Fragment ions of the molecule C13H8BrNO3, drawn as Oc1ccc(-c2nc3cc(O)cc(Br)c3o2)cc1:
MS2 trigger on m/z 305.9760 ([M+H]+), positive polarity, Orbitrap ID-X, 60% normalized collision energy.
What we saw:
120.0445	100
158.9441	100
227.0583	63	C13H9NO3+
186.9392	59
130.9492	55
305.9766	41	C13H9BrNO3+
199.0630	36	C12H9NO2+
121.0285	34
